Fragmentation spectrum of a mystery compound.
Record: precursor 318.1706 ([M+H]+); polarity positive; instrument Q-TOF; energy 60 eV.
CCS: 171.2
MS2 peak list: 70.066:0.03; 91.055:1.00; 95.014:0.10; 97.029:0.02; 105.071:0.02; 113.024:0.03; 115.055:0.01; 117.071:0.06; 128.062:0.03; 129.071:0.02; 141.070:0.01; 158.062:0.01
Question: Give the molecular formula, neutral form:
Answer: C18H23NO4
Question: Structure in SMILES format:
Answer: O=C(O)C1(C(=O)N2CCC(OCCCc3ccccc3)C2)CC1
